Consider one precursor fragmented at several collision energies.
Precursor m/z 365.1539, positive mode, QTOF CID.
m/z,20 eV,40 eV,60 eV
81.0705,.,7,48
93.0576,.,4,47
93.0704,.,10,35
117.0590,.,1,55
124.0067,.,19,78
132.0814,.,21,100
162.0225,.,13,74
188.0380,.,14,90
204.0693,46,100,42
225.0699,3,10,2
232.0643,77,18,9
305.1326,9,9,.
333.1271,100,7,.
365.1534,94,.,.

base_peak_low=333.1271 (C17H21N2O3S+); base_peak_high=132.0814 (C9H10N+)
Adduct	[M+H]+
Fragments	333.1271 C17H21N2O3S+, 232.0643 C9H14NO4S+, 204.0693 C8H14NO3S+, 188.0380 C7H10NO3S+, 132.0814 C9H10N+, 93.0704 C7H9+, 93.0576 C6H7N+, 81.0705 C6H9+
Formula	C18H24N2O4S
Smiles	COC(=O)C1CC2CCC1N(S(=O)(=O)N1CCc3ccccc3C1)C2
